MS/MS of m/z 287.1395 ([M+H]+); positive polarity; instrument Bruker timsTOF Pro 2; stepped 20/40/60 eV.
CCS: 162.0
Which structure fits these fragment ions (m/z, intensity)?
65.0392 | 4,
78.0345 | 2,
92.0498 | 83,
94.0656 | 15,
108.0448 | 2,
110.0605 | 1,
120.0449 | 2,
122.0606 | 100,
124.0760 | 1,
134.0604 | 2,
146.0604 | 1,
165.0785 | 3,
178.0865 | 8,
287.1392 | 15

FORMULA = C16H18N2O3
SMILES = COc1ncccc1CN1CC(CO)Oc2ccccc21
NAME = {4-[(2-methoxypyridin-3-yl)methyl]-3,4-dihydro-2H-1,4-benzoxazin-2-yl}methanol
